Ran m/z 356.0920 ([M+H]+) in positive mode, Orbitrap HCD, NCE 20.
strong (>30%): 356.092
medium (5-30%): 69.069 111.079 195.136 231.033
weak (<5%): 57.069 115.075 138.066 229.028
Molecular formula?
C16H19Cl2N3O2
Structure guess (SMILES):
CC(C)(C)C(=O)C(Oc1ccc(Cl)cc1Cl)n1nc(C)nc1C
